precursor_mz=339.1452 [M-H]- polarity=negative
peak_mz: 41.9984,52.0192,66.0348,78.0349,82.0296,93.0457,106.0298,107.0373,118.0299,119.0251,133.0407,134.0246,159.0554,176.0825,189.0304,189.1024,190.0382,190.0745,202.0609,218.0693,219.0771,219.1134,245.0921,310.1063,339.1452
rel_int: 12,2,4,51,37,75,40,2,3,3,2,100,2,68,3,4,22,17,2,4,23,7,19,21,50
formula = C18H20N4O3
fragments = 176.0825 C9H10N3O-, 134.0246 C7H4NO2-, 106.0298 C6H4NO-, 93.0457 C5H5N2-, 78.0349 C5H4N-
groups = lactam, urea, benzene ring, pyridine, piperazine
smiles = CCOc1ccc(NC(=O)N2CCN(c3cccnc3)C(=O)C2)cc1
instrument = Orbitrap ID-X, MSn scans merged into one pseudo-MS2
collision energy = stepped or merged NCE 20/30/40/60
